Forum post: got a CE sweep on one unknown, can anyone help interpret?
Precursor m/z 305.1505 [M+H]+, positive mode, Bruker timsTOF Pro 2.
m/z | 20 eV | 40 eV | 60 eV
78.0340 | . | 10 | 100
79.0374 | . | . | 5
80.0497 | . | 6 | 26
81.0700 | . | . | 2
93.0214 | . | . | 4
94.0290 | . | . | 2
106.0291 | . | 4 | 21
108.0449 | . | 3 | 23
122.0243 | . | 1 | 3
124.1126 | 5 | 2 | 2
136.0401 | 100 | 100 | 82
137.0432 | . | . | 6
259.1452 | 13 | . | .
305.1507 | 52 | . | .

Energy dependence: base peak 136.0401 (C7H6NO2+) at low CE -> 78.0340 (C5H4N+) at high CE.
Q: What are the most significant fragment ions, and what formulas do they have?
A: 259.1452 C15H19N2O2+, 136.0401 C7H6NO2+, 108.0449 C6H6NO+, 106.0291 C6H4NO+, 80.0497 C5H6N+, 78.0340 C5H4N+
Q: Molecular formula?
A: C16H20N2O4
Q: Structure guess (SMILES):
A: c1cnc(OC)c(C(=O)N2C(C(=O)O)CC3CCCCC32)c1
